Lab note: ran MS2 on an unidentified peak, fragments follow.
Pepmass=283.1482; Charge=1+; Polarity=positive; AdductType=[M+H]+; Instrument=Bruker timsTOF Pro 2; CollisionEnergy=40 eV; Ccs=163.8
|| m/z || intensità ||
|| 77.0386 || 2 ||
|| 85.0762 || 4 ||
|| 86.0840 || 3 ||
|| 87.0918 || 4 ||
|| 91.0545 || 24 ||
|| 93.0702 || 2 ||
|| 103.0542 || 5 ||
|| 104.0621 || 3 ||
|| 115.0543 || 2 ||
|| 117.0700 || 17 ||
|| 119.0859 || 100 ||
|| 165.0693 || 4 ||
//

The [M+H]+ assignment implies a neutral mass of 283.1482 - 1.0073 = 282.1409 Da.
21 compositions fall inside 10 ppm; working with C14H22N2O2S (+2.6 ppm; RDBE 5).
Major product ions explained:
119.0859 C9H11+, loss of C5H12N2O2S
117.0700 C9H9+, loss of C5H14N2O2S
103.0542 C8H7+, loss of C6H16N2O2S
91.0545 C7H7+, loss of C7H16N2O2S; benzyl/tropylium
85.0762 C4H9N2+, loss of C10H14O2S
Bond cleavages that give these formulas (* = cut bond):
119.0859 *C(C)c1cccc(C)c1
117.0700 *C(C)c1cccc(C)c1
91.0545 *c1cccc(C)c1
85.0762 *N1CCN(*)CC1
Formula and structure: C14H22N2O2S; Cc1cccc(C(C)N2CCN(S(C)(=O)=O)CC2)c1
